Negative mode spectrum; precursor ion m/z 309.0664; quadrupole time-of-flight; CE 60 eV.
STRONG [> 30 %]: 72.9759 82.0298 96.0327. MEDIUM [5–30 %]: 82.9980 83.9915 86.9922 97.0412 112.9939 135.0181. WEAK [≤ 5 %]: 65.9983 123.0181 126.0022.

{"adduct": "[M-H]-", "formula": "C12H14N4O4S", "smiles": "Cc1cc(NC(=O)CSCC(=O)Nc2cc(C)on2)no1"}
